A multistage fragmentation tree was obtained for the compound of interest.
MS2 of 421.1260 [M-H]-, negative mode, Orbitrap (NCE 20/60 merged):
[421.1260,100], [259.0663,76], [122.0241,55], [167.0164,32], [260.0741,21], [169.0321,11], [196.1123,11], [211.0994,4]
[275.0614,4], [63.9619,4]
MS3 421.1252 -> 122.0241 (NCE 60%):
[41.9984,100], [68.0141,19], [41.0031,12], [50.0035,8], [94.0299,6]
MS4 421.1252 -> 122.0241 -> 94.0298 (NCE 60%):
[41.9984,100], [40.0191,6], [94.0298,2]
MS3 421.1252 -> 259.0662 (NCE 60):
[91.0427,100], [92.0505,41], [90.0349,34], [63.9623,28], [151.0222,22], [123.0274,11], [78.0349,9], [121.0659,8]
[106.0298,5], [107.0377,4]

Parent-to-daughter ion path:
C20H25N2O4S2- -(C6H12NO2S)-> C14H13NO2S-
formula	C20H26N2O4S2
smiles	Cc1ccc(C)c(S(=O)(=O)Nc2ccc(S(=O)(=O)NC3CCCCC3)cc2)c1
